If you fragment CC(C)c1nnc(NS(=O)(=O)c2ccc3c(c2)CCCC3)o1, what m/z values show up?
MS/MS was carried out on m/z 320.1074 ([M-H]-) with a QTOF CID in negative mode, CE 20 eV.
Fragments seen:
- 125.059 | 5
- 195.049 | 44
- 235.055 | 68
- 320.108 | 100
